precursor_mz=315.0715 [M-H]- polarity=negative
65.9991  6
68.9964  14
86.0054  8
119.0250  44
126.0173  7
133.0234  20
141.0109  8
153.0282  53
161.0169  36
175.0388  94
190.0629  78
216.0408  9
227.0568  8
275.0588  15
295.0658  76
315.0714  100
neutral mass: 316.0783
formula: C12H11F3N4O3
fragments: 295.0658 C12H9F2N4O3-, 275.0588 C12H8FN4O3-, 68.9964 CF3-
smiles: COc1ccc(-c2noc(CC(=O)NCC(F)(F)F)n2)cn1
instrument: Bruker timsTOF Pro 2
collision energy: stepped 20/40/60 eV
ccs: 167.7
